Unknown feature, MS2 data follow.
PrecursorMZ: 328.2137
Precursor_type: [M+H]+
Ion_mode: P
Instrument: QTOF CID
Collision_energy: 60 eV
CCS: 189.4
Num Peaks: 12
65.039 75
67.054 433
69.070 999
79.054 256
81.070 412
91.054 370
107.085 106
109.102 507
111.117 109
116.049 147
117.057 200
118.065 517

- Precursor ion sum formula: C18H26N5O+
- Assign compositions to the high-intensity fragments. 118.065 C8H8N+; 109.102 C8H13+; 81.070 C6H9+; 69.070 C5H9+; 67.054 C5H7+
- m/z 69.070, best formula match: C5H9+
- Which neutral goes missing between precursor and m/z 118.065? C10H18N4O
- Top-ranked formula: C18H25N5O
- double_bond_equivalents: 9
- What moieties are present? amide, benzene ring
- Can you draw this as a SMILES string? Cc1ccccc1-c1nnn(CC(=O)NC2CCCC(C)C2C)n1
- What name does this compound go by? N-(2,3-dimethylcyclohexyl)-2-[5-(2-methylphenyl)-2H-1,2,3,4-tetrazol-2-yl]acetamide
